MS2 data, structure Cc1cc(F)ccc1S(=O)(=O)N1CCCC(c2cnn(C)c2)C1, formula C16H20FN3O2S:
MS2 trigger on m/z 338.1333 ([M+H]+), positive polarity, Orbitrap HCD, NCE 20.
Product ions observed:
95.0598  3 (C5H7N2+) | 149.1068  21 (C9H13N2+) | 202.0329  3 (C8H9FNO2S+) | 338.1332  100 (C16H21FN3O2S+)
